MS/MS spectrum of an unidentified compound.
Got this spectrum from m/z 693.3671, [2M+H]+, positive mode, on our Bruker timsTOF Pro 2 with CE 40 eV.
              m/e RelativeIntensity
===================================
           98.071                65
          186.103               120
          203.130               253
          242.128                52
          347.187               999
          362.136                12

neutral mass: 346.1794
precursor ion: C42H45N8O2+
fragments: 347.187 C21H23N4O+, 242.128 C14H16N3O+, 203.130 C11H15N4+, 186.103 C11H12N3+, 98.071 C4H8N3+
formula: C21H22N4O
rdbe: 13
groups: amide; benzene ring
smiles: c1(C)nnc(C(NC(=O)C2CC2c2ccccc2)c2ccccc2)n1C
